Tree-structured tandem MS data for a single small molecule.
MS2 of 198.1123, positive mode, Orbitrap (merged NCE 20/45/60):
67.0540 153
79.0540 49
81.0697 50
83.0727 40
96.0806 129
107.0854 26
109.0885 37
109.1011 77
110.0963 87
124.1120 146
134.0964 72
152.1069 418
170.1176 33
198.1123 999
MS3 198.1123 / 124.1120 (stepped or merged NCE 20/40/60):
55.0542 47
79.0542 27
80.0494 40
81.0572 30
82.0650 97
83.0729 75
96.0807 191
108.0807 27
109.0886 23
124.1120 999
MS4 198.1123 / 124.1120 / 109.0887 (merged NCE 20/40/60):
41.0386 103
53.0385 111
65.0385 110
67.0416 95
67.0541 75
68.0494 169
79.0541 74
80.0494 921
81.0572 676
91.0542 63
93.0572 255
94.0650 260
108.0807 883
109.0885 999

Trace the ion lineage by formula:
C10H16NO3+, minus C2H2O3 gives C8H14N+, minus CH3 gives C7H11N+
1. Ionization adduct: [M+H]+
2. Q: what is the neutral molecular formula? C10H15NO3
3. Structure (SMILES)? O=C1CCCCC2(C(=O)O)CCCN12
